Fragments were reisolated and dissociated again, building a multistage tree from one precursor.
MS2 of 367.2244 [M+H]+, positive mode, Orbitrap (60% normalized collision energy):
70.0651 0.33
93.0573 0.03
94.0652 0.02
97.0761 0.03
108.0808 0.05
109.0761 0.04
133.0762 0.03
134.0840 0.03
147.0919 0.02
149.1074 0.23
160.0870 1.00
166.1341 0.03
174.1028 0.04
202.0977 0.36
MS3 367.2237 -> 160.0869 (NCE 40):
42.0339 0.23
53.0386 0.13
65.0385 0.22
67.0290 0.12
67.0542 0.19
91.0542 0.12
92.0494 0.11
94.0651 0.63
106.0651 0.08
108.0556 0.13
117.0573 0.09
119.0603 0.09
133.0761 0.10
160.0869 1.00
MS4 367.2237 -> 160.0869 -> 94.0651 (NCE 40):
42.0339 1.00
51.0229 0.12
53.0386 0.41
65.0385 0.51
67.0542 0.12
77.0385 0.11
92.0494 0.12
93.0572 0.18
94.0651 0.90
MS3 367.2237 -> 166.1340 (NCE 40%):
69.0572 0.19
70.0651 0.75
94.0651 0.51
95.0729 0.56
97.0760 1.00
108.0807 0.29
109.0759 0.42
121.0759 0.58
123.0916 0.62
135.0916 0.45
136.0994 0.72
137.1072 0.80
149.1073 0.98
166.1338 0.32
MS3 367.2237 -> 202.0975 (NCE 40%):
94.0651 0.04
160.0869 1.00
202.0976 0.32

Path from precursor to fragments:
C20H27N6O+ -(C11H17N3O)-> C9H10N3+ -(C3H2N2)-> C6H8N+
C20H27N6O+ -(C11H11N3O)-> C9H16N3+
C20H27N6O+ -(C9H15N3)-> C11H12N3O+
1. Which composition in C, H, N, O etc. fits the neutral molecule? C20H26N6O
2. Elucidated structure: Cc1nc2ccnn2c(C)c1CCC(=O)N1CCCC1c1c(C)n[nH]c1C
